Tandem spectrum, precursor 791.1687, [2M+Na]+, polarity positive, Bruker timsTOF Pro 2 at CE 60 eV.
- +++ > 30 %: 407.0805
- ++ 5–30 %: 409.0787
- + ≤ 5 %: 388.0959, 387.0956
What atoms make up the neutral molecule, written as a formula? C17H21ClN2O4S. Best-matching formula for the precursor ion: C34H42Cl2N4NaO8S2+.
